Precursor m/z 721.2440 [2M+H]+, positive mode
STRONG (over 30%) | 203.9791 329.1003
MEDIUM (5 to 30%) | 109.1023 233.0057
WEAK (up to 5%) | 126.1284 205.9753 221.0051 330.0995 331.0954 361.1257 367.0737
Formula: C15H24N2O4S2
Groups: amide, methoxy, sulfonamide, pyrrolidine, thiophene
Name: 5-[2-(methoxymethyl)-2-propylpyrrolidine-1-carbonyl]-4-methylthiophene-2-sulfonamide
Smiles: CCCC1(COC)CCCN1C(=O)c1sc(S(N)(=O)=O)cc1C
Instrument: Bruker timsTOF Pro 2
Collision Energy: 60 eV
Ccs: 250.2
